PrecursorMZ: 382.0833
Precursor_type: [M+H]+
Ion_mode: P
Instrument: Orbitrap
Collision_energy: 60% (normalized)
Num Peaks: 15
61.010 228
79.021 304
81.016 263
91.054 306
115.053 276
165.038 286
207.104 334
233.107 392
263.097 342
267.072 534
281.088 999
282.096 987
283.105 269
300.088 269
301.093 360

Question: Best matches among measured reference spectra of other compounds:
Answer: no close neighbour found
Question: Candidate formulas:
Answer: C15H8F5N7 (-0.3 ppm), C17H14F3N3O2S (+0.4 ppm), C9H16ClF4N7OS (-0.4 ppm), C19H15ClF3NO2 (+4.4 ppm); 78 CHNOPSFCl formulas within 5 ppm
Question: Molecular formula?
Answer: C17H14F3N3O2S
Question: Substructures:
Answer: sulfonamide, benzene ring, pyrazole, trifluoromethyl
Question: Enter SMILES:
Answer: c1cc(-n2nc(C(F)(F)F)cc2-c2ccc(C)cc2)ccc1S(N)(=O)=O
Question: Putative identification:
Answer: celecoxib
